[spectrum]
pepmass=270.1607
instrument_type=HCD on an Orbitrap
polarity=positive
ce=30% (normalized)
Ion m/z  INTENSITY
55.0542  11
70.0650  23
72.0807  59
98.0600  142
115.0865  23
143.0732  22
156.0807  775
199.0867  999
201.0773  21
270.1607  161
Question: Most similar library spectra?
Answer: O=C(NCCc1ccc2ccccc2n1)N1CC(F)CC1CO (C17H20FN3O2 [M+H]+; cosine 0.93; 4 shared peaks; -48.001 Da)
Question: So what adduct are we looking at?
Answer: [M+H]+
Question: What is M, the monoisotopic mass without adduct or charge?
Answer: 269.1528
Question: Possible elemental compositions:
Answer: C8H21ClFN7 (+1.2 ppm), C13H20FN3O2 (-2.0 ppm), C16H19N3O (+2.3 ppm), C14H24NO2P (-3.9 ppm), C8H23N5O3S (+4.7 ppm); 6 CHNOPSFCl formulas within 5 ppm
Question: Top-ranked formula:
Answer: C16H19N3O
Question: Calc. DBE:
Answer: 9
Question: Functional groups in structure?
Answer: urea; benzene ring; pyridine; pyrrolidine
Question: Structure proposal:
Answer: O=C(NCCc1ccc2ncccc2c1)N1CCCC1
